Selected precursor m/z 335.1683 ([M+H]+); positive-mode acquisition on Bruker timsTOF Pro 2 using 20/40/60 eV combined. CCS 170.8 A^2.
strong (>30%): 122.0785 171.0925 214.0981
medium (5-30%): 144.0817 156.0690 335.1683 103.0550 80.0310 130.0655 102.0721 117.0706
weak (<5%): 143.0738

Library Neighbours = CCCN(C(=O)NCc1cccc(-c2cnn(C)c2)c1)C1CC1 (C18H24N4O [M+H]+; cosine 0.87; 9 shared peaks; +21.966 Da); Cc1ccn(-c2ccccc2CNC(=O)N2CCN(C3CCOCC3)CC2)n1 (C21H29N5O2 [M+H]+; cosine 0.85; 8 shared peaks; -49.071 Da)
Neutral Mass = 334.1605
Formula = C17H20F2N4O
Fragments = 214.0981 C12H12N3O+, 171.0925 C8H12FN2O+, 156.0690 C7H9FN2O+, 122.0785 C5H10F2N+, 80.0310 C2H4F2N+
Smiles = n1(-c2cccc(C(C)NC(=O)N3CCCC3C(F)F)c2)cccn1
